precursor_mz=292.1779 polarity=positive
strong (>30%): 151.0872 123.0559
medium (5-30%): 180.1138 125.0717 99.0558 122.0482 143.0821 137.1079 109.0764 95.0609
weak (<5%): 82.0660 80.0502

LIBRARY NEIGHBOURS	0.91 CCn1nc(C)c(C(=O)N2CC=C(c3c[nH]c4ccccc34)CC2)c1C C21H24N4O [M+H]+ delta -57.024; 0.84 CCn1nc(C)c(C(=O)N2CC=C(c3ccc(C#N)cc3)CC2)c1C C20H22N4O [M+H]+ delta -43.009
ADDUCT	[M+H]+
FORMULA	C14H21N5O2
FRAGMENTS	180.1138 C9H14N3O+; 151.0872 C8H11N2O+; 123.0559 C6H7N2O+
RDBE	7
SMILES	CCn1nc(C)c(C(=O)N2CC(N3CCNC3=O)C2)c1C
INSTRUMENT	Bruker timsTOF Pro 2
COLLISION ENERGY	40 eV
